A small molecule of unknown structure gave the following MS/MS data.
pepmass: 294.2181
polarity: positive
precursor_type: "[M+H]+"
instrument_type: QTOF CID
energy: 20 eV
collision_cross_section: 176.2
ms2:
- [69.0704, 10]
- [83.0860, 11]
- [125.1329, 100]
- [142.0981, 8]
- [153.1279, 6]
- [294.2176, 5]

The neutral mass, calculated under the [M+H]+ assumption, is 294.2181 - 1.0073 = 293.2108 Da.
Mass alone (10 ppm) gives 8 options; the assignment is C16H27N3O2, error +1.7 ppm, RDBE 5.
Working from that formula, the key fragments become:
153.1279 C10H17O+, loss of C6H11N3O
142.0981 C6H12N3O+, loss of C10H16O
125.1329 C9H17+, loss of C7H11N3O2
83.0860 C6H11+, loss of C10H17N3O2
69.0704 C5H9+, loss of C11H19N3O2
Product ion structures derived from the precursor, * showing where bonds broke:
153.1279 *C(=O)C1CC(C)CC(C)(C)C1
142.0981 *N(C)C(C)c1nc(C)no1
125.1329 *C1CC(C)CC(C)(C)C1
83.0860 *C(C)CC(*)(C)C
Everything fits N,3,3,5-tetramethyl-N-[1-(3-methyl-1,2,4-oxadiazol-5-yl)ethyl]cyclohexane-1-carboxamide, C16H27N3O2, SMILES Cc1noc(C(C)N(C)C(=O)C2CC(C)CC(C)(C)C2)n1.
